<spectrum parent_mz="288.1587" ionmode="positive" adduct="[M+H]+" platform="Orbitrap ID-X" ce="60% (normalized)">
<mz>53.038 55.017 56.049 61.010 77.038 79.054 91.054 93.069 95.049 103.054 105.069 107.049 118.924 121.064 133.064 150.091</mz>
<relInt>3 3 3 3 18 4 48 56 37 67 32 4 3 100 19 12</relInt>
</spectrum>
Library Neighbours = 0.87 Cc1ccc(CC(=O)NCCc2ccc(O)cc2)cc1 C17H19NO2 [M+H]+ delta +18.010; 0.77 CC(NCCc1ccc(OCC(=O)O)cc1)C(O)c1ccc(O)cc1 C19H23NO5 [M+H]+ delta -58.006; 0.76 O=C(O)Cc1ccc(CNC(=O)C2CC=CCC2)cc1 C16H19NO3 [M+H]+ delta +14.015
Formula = C17H21NO3
Diagnostic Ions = 107.049 = hydroxybenzyl; 91.054 = benzyl/tropylium; 77.038 = phenyl
Rdbe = 8
Smiles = CC(NCCc1ccc(O)cc1)C(O)c1ccc(O)cc1
Name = ritodrine
